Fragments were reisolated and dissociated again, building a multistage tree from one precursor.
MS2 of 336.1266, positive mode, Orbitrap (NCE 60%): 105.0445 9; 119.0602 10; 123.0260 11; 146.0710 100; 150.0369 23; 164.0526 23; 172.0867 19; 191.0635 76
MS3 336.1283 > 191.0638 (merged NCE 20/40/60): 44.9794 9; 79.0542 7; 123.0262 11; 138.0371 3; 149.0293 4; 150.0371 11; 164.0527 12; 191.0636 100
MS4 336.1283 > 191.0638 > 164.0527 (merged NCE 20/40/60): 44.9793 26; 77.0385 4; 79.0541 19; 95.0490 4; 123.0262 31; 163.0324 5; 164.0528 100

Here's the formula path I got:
C18H18N5S+ -(C8H7N3)-> C10H11N2S+ -(CHN)-> C9H10NS+
The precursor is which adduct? [M+H]+. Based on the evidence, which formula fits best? C18H17N5S. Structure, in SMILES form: Cc1cccc2sc(N3CCN(c4ncccc4C#N)CC3)nc12.
